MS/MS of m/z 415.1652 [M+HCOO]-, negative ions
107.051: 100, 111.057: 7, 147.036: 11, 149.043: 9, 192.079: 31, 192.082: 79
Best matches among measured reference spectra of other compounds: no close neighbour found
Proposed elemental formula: C16H26N4O4S
Proposed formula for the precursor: C17H27N4O6S-
Annotate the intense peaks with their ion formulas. 111.057 C5H7N2O-; 107.051 C7H7O-
Moieties: sulfonamide, urea, benzene ring, piperazine
Structure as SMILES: Cc1cccc(OCCNC(=O)N2CCN(S(=O)(=O)N(C)C)CC2)c1
Instrument: Bruker timsTOF Pro 2
Which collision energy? 40 eV
Collision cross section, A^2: 199.3
